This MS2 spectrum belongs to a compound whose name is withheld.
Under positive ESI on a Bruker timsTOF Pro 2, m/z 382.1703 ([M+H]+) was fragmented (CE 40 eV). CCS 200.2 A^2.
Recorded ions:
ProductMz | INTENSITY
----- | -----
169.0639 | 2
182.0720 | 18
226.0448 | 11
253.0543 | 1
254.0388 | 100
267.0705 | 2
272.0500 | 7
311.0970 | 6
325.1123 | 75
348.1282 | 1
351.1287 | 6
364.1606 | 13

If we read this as [M+H]+, the neutral should be 382.1703 - 1.0073 = 381.1630 Da.
Elemental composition C20H23N5OS (+1.8 ppm, RDBE 12), picked from 78 formulas within 10 ppm.
Fragment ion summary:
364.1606 C20H22N5S+, loss of water (H2O)
351.1287 C19H19N4OS+, loss of methylamine (CH5N)
325.1123 C17H17N4OS+, loss of C3H7N
311.0970 C16H15N4OS+, loss of C4H9N
254.0388 C13H8N3OS+, loss of C7H16N2
226.0448 C12H8N3S+, loss of C8H16N2O
For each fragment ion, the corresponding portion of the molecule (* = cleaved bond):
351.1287 *C(C)CN(CC(*)C)C(=O)c1csc(-c2cnn(-c3ccccc3)c2)n1
254.0388 *C(=O)c1csc(-c2cnn(-c3ccccc3)c2)n1
226.0448 *c1csc(-c2cnn(-c3ccccc3)c2)n1
Here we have (2R,6S)-1,2,6-trimethyl-4-[2-(1-phenyl-1H-pyrazol-4-yl)-1,3-thiazole-4-carbonyl]piperazine, C20H23N5OS, whose SMILES is CC1CN(C(=O)c2csc(-c3cnn(-c4ccccc4)c3)n2)CC(C)N1C.
